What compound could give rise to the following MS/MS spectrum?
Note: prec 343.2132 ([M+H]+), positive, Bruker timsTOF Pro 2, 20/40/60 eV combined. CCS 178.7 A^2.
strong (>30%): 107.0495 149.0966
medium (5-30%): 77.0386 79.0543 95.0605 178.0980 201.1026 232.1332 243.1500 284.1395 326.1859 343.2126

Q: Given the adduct [M+H]+, what is the neutral mass? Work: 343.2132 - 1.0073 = 342.2059 Da.
Elemental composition C19H26N4O2 (+1.0 ppm, RDBE 9), picked from 33 formulas within 10 ppm.
Sub-formulas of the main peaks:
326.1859 C19H24N3O2+, loss of ammonia (H3N)
149.0966 C10H13O+, loss of C9H14N4O
107.0495 C7H7O+, loss of C12H20N4O
95.0605 C5H7N2+, loss of C14H20N2O2
77.0386 C6H5+, loss of C13H22N4O2; phenyl
Fragment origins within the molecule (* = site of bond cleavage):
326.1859 *C(=O)CCC(NCc1cccc(OC(C)C)c1)C(*)c1ccnn1C
149.0966 *Cc1cccc(OC(C)C)c1
107.0495 *Cc1cccc(O*)c1
95.0605 *C(*)c1ccnn1C
The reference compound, CC(C)Oc1cccc(CNC2CCC(=O)NC2c2ccnn2C)c1, has the formula C19H26N4O2.
Because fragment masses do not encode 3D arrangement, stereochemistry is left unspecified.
